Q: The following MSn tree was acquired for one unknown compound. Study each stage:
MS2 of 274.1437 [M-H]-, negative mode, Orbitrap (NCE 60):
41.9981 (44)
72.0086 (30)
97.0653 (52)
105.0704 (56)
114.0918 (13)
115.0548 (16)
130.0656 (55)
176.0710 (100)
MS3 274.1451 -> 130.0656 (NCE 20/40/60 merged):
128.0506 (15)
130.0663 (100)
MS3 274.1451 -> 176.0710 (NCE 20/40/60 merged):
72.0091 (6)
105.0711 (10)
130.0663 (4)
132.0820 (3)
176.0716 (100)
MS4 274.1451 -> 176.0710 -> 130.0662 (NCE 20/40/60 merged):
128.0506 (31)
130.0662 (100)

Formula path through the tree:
C16H20NO3- -(C7H12O3)-> C9H8N-
C16H20NO3- -(C6H10O)-> C10H10NO2- -(CH2O2)-> C9H8N-
Question: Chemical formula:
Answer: C16H21NO3
Question: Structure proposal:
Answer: CC(C)(C)CC(=O)N1Cc2ccccc2CC1C(=O)O
